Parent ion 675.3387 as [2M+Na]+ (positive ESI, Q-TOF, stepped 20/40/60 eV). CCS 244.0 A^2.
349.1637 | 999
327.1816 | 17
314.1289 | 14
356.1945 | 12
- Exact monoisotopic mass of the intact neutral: 326.1743
- Identify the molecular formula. C18H22N4O2
- Which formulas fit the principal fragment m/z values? 349.1637 C18H22N4NaO2+
